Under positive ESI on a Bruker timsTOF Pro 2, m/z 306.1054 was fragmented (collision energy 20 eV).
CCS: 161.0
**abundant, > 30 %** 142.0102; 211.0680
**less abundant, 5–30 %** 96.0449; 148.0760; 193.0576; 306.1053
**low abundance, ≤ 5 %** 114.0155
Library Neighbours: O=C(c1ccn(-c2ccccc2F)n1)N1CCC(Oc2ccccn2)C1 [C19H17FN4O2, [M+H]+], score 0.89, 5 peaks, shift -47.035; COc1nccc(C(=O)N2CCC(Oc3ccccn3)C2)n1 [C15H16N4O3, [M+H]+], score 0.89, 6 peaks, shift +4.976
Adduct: [M+H]+
Formula: C15H13F2N3O2
Fragments: 211.0680 C10H9F2N2O+; 148.0760 C9H10NO+; 142.0102 C6H2F2NO+
Smiles: O=C(c1ncc(F)cc1F)N1CCC(Oc2ccccn2)C1
Name: 3,5-difluoro-2-[3-(pyridin-2-yloxy)pyrrolidine-1-carbonyl]pyridine
